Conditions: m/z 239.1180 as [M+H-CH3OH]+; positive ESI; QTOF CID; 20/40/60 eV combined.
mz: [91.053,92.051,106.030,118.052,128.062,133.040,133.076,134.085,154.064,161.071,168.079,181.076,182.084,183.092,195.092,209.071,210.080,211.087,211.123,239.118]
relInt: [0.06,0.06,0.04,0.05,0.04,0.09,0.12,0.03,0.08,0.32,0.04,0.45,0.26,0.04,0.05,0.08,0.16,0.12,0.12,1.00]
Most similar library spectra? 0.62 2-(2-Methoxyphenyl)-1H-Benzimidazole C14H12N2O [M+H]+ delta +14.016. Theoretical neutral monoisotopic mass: 270.1368. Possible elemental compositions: C7H20FN6O2P (0.0 ppm), C16H18N2O2 (+0.4 ppm), C13H22ClF3 (+2.7 ppm), C8H23ClN6S (-8.9 ppm); 21 CHNOPSFCl formulas within 10 ppm. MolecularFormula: C16H18N2O2. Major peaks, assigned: 211.123 C14H15N2+, 211.087 C13H11N2O+, 210.080 C13H10N2O+, 182.084 C12H10N2+, 181.076 C12H9N2+, 161.071 C9H9N2O+, 133.076 C8H9N2+, 133.040 C7H5N2O+. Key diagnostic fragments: 91.053 = benzyl/tropylium. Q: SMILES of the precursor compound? CCN(C(=O)C(OC)c1ccccc1)c1cccnc1. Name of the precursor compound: N-ethyl-2-methoxy-2-phenyl-N-(pyridin-3-yl)acetamide.
